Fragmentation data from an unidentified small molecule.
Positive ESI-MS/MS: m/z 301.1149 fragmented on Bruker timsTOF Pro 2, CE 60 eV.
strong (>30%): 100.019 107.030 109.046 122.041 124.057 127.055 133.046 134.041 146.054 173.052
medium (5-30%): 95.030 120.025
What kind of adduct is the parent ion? [M+H]+. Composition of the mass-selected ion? C17H15F2N2O+. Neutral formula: C17H14F2N2O. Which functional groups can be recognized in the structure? alcohol; aniline nitrogen; nitrile; benzene ring; pyrrolidine; aryl fluoride. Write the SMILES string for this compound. N#Cc1c(F)cccc1N1CC(O)CC1c1cccc(F)c1.
